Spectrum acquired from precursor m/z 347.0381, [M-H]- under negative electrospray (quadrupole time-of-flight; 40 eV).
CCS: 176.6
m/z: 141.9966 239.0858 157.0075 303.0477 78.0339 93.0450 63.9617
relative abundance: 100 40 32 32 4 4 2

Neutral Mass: 348.0450
Precursor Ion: C12H15N2O6S2-
Neutral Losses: CO2 (carbon dioxide) to 303.0477
Formula: C12H16N2O6S2
Rdbe: 6
Groups: carboxylic acid, sulfone, sulfonamide, pyridine
Smiles: O=C(O)c1ccc(S(=O)(=O)NCC2CCS(=O)(=O)CC2)cn1
Name: 5-{[(1,1-dioxo-1lambda6-thian-4-yl)methyl]sulfamoyl}pyridine-2-carboxylic acid
